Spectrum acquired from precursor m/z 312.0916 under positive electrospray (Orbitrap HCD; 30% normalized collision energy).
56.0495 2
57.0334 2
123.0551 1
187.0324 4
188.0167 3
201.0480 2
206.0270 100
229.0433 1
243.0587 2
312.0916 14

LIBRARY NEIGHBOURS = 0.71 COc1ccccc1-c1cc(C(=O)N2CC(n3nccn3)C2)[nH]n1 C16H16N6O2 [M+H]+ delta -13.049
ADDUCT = [M+H]+
CANDIDATE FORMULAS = C16H19Cl2NO (-0.1 ppm), C15H13N5OS (+0.8 ppm), C6H17Cl2F2N7O (+1.1 ppm), C11H16ClF2N3O3 (-1.6 ppm), C12H11F6N3 (-4.5 ppm); 27 CHNOPSFCl formulas within 5 ppm
FORMULA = C15H13N5OS
SMILES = n1(C2CN(C(=O)c3csc(-c4ccccc4)n3)C2)nccn1
